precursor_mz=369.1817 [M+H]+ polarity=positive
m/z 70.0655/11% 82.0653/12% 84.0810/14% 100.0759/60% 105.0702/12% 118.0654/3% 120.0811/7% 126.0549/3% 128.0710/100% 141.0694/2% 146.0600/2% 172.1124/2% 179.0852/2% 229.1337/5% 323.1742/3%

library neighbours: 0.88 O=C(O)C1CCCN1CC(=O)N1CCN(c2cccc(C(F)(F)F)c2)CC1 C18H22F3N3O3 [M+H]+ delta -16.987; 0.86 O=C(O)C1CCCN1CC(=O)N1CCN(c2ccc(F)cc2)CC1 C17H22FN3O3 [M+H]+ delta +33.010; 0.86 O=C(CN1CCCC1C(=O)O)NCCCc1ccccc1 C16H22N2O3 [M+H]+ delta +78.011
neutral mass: 368.1736
formula: C21H24N2O4
fragments: 128.0710 C6H10NO2+; 100.0759 C5H10NO+; 84.0810 C5H10N+
diagnostic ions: 70.0655 = pyrrolinium (proline/pyrrolidine immonium)
smiles: O=C(CN1CCCC1C(=O)O)NCc1ccccc1COc1ccccc1
instrument: Bruker timsTOF Pro 2
collision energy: 40 eV
ccs: 184.8
